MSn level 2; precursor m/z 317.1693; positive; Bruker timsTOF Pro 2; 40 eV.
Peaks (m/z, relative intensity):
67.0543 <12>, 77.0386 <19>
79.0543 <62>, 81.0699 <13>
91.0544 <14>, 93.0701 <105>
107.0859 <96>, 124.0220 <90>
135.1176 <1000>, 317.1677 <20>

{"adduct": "[M+H]+", "formula": "C18H24N2OS", "smiles": "C1C2CC3CC(C2)CC1(NC(=O)CSCc1cccnc1)C3"}
